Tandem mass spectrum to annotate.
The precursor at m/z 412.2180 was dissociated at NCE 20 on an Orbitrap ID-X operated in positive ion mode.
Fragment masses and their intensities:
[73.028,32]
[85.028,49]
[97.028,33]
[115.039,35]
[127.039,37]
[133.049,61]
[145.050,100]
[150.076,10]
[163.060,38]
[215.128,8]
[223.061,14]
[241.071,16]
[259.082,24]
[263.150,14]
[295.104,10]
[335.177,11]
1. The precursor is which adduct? [M+NH4]+
2. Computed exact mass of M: 394.1839
3. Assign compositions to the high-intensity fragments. 163.060 C6H11O5+; 145.050 C6H9O4+; 133.049 C5H9O4+; 127.039 C6H7O3+; 115.039 C5H7O3+; 97.028 C5H5O2+; 85.028 C4H5O2+; 73.028 C3H5O2+
4. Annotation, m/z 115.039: C5H7O3+
5. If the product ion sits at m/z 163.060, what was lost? C11H23NO5
6. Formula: C17H30O10
7. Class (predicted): Fatty Acyls / Fatty acyl glycosides
8. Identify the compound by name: (Z)-3-Hexenylvicianoside
9. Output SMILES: C1(O)C(COC2OCC(O)C(O)C2O)OC(OCCC=CCC)C(O)C1O
